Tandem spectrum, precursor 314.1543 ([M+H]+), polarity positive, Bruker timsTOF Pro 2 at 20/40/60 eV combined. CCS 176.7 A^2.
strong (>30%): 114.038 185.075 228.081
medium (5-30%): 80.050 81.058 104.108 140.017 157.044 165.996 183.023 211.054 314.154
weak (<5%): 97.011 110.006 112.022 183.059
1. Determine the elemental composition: C14H23N3O3S
2. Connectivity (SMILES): CCNC(=O)c1cc(NC(=O)NC(C)(CC)CO)c(C)s1
